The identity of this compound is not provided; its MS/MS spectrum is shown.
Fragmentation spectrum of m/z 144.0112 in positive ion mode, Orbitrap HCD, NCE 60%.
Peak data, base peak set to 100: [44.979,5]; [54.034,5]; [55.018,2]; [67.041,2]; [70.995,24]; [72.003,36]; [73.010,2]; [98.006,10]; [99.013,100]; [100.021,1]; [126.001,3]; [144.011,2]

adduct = [M+H]+
neutral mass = 143.0041
precursor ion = C5H6NO2S+
fragments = 126.001 C5H4NOS+; 99.013 C4H5NS+; 98.006 C4H4NS+
neutral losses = H2O (water) to 126.001; CH2O2 (formic acid (or H2O + CO)) to 98.006
formula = C5H5NO2S
rdbe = 4
groups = carboxylic acid, thiazole
smiles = C(C(=O)O)c1cncs1
name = 2-(Thiazol-5-yl)acetic acid
